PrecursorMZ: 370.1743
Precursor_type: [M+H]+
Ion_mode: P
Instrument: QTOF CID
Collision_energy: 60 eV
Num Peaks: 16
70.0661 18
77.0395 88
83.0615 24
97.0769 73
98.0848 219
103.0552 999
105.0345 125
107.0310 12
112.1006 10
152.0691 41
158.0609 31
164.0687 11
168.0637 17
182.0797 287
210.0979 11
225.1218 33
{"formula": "C18H22F3N3O2", "smiles": "FC(F)(F)CC(O)CN1CCN(Cc2nc(-c3ccccc3)co2)CC1"}
